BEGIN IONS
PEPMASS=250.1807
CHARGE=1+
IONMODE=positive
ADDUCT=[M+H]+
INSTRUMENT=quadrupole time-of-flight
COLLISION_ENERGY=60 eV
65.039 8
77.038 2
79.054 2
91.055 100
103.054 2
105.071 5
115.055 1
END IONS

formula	C15H23NO2
name	3-{[(2-methyl-1-phenylpropyl)amino]methyl}oxolan-3-ol
smiles	CC(C)C(NCC1(O)CCOC1)c1ccccc1
